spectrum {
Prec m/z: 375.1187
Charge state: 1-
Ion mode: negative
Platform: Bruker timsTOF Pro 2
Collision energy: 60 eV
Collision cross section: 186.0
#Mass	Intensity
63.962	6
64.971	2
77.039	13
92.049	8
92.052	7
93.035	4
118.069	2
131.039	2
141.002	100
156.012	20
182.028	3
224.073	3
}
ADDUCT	[M-H]-
FORMULA	C19H21FN2O3S
SMILES	O=C(NCc1ccccc1F)C1CCCN(S(=O)(=O)c2ccccc2)C1
